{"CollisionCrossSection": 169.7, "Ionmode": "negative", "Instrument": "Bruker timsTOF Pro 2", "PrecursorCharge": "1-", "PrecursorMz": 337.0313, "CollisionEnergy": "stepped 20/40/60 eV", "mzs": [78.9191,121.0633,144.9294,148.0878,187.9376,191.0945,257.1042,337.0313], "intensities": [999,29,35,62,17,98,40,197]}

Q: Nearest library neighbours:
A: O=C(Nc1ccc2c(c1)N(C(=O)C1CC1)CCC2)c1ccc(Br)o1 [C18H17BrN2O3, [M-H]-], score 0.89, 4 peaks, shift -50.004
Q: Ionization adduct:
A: [M-H]-
Q: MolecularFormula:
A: C13H15BrN4O2
Q: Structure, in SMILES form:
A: Cc1nc(C2CCCCN2C(=O)c2ccoc2Br)n[nH]1
